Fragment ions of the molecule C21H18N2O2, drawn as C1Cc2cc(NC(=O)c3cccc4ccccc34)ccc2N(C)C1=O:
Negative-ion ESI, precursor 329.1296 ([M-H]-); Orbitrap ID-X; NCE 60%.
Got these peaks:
# MZ	Intensity %	assignment
41.998	75	CNO-
144.045	32	C9H6NO-
171.055	41	C10H7N2O-
173.071	42	C10H9N2O-
186.042	38	C10H6N2O2-
187.050	62	C10H7N2O2-
201.066	100	C11H9N2O2-
285.102	26	C19H13N2O-
